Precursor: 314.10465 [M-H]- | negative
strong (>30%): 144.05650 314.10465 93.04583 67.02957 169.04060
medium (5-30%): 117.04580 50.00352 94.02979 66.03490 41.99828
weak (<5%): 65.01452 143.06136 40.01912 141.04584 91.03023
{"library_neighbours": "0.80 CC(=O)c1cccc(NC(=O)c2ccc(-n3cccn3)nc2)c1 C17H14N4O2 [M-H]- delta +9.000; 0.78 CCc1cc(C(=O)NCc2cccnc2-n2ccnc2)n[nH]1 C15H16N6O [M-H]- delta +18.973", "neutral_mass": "315.1120", "formula": "C18H13N5O", "precursor_ion": "C18H12N5O-", "groups": "amide, benzene ring, pyridine, pyrazole", "smiles": "O=C(Nc1cccc2ncccc12)c1ccc(-n2cccn2)nc1", "instrument": "Orbitrap ID-X, MSn scans merged into one pseudo-MS2", "collision_energy": "NCE 20/40/45/60 merged"}
